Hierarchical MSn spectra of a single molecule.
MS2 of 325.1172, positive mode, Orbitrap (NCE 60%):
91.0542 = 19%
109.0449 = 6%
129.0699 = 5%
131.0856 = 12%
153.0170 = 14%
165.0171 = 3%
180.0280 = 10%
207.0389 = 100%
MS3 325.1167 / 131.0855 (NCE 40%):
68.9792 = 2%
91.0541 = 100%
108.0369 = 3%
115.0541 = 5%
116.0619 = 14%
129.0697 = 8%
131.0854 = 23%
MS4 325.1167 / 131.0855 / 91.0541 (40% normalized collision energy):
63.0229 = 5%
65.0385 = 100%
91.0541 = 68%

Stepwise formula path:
C19H18FN2S+, minus C9H7FN2S gives C10H11+, minus C3H4 gives C7H7+
{"adduct": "[M+H]+", "formula": "C19H17FN2S", "smiles": "Fc1ccc(-c2csc(N3CCC(c4ccccc4)C3)n2)cc1"}
